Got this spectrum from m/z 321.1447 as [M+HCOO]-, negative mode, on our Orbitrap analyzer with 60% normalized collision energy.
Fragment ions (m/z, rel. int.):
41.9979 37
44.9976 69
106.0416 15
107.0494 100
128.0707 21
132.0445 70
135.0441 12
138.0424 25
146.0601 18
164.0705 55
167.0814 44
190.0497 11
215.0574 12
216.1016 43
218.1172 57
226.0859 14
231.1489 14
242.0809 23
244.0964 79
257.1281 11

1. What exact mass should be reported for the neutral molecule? 276.1474
2. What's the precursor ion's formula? C16H21N2O5-
3. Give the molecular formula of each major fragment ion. 244.0964 C14H14NO3-; 218.1172 C13H16NO2-; 216.1016 C13H14NO2-; 167.0814 C8H11N2O2-; 164.0705 C9H10NO2-; 132.0445 C8H6NO-; 107.0494 C7H7O-; 41.9979 CNO-
4. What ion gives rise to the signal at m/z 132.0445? C8H6NO-
5. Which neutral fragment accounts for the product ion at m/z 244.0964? C2H7NO2
6. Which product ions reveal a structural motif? 41.9979 = cyanate
7. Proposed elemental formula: C15H20N2O3
8. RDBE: 7
9. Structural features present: amide; phenol; benzene ring; piperidine
10. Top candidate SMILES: CNC(=O)C1CCCCN1C(=O)c1ccc(C)c(O)c1
